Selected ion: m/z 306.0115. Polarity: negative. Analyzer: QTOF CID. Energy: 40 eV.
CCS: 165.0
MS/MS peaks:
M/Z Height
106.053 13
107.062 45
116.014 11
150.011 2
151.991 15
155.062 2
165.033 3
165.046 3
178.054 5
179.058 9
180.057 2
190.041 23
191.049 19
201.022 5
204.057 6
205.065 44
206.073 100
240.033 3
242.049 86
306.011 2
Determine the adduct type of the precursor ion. [M-H]-. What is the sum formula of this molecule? C13H10ClN3O2S. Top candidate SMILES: Cc1cc(NS(=O)(=O)c2ccc(C#N)c(Cl)c2)ccn1.
